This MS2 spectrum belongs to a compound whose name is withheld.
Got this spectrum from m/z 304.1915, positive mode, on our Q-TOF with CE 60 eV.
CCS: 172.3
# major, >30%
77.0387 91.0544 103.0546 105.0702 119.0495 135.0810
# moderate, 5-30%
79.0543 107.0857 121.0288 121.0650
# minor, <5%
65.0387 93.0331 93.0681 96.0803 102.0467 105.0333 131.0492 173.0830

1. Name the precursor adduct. [M+H]+
2. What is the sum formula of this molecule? C18H25NO3
3. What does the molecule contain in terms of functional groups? ester, methoxy, tertiary amine, benzene ring, piperidine
4. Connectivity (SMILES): COC(=O)C(c1ccccc1C)N1CCC2OCCCC2C1
